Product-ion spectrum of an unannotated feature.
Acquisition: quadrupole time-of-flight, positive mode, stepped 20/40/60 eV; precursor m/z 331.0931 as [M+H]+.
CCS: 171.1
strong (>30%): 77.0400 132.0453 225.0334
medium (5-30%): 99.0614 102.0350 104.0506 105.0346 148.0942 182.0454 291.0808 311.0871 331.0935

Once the [M+H]+ adduct is accounted for, M = 331.0931 - 1.0073 = 330.0858 Da.
Against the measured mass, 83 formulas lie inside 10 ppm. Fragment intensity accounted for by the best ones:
C11H17F3N2O4S -0.9 ppm, 95%
C8H16ClFN6O5 +1.1 ppm, 91%
C9H11F5N6O2 -1.6 ppm, 91%
C14H16F2N2O3S +2.6 ppm, 100%
C10H16F2N2O8 -5.0 ppm, 91%
Scoring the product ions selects C14H16F2N2O3S (mass error +2.6 ppm, RDBE 7).
So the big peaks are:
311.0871 C14H16FN2O3S+, loss of hydrogen fluoride (FH)
291.0808 C14H15N2O3S+, loss of F2H2
225.0334 C9H9N2O3S+, loss of C5H8F2
182.0454 C6H10F2NOS+, loss of C8H7NO2
99.0614 C6H8F+, loss of C8H9FN2O3S
These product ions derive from CC1CN(S(=O)(=O)Cc2noc3ccccc23)CCC1(F)F, molecular formula C14H16F2N2O3S.
